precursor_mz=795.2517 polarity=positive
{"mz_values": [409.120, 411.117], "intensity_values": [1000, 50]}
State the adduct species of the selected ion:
[2M+Na]+
Formula:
C20H22N2O4S
Any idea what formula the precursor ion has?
C40H44N4NaO8S2+
Hydrogen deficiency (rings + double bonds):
11
Instrument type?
Bruker timsTOF Pro 2
Energy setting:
20 eV
CCS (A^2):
254.5
